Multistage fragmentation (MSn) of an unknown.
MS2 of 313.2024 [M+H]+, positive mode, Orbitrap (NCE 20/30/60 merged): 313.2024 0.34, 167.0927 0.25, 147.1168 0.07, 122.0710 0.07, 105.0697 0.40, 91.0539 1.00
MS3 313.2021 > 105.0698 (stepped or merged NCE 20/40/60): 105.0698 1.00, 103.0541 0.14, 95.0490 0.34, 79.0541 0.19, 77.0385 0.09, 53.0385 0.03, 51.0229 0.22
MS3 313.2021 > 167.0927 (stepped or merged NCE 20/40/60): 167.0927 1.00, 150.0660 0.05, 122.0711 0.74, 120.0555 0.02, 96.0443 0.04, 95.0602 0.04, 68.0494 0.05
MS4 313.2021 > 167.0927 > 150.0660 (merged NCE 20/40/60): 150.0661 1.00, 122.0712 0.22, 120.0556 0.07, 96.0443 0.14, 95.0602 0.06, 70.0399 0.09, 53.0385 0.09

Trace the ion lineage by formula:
C18H25N4O+ -(C10H16N4O)-> C8H9+
C18H25N4O+ -(C11H14)-> C7H11N4O+ -(H3N)-> C7H8N3O+
formula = C18H24N4O
smiles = CC(C)CC(NC(=O)C1CCn2ncnc2C1)c1ccccc1
